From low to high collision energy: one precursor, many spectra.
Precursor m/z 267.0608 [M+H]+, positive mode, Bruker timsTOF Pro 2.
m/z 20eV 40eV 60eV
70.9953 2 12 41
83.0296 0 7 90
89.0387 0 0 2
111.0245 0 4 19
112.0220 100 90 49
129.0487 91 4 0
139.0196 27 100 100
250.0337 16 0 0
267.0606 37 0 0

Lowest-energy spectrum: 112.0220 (C5H6NS+) on top. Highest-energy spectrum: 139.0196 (C7H4FO2+) on top.
Q: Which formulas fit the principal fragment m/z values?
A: 250.0337 C12H9FNO2S+, 139.0196 C7H4FO2+, 129.0487 C5H9N2S+, 112.0220 C5H6NS+, 111.0245 C6H4FO+, 83.0296 C5H4F+
Q: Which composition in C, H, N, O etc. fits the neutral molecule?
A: C12H11FN2O2S
Q: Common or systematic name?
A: 2-fluoro-6-hydroxy-N-[(2-methyl-1,3-thiazol-4-yl)methyl]benzamide
Q: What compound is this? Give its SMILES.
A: c1(CNC(=O)c2c(O)cccc2F)csc(C)n1
